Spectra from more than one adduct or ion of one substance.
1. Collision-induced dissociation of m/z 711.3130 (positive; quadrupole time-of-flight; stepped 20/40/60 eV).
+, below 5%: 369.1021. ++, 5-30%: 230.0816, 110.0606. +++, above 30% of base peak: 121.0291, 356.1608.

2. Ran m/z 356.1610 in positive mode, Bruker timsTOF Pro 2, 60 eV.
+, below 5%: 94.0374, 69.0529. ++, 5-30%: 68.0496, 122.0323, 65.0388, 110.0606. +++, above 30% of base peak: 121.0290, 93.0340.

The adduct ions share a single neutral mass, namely 355.1529 from 711.3130 as [2M+H]+; 355.1537 from 356.1610 as [M+H]+.
1. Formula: C19H21N3O4
2. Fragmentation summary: from the [2M+H]+ precursor, 356.1608 C19H22N3O4+; 230.0816 C13H12NO3+; 121.0291 C7H5O2+; 110.0606 C6H8NO+
3. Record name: 4-[(3,5-dimethyl-1,2-oxazol-4-yl)methoxy]-N-methyl-N-[(5-methyl-1,2-oxazol-3-yl)methyl]benzamide
4. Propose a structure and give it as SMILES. Cc1cc(CN(C)C(=O)c2ccc(OCc3c(C)noc3C)cc2)no1
